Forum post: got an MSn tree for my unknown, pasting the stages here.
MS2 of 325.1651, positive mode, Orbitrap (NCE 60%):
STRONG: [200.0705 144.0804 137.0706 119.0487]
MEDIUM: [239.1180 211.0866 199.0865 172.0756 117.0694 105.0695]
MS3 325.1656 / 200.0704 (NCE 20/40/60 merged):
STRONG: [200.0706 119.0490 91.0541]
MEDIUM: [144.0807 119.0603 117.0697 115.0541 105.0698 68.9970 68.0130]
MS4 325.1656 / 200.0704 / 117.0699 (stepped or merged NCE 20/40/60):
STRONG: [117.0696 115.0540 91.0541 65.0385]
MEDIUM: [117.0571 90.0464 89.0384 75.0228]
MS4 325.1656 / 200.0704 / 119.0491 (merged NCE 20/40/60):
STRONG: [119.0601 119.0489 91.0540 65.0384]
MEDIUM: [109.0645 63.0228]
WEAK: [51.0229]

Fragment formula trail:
C18H21N4O2+, minus C6H11N3 gives C12H10NO2+
ADDUCT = [M+H]+
FORMULA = C18H20N4O2
SMILES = Cc1ccc(-c2cc(CC(=O)NCCCn3ccnc3)no2)cc1
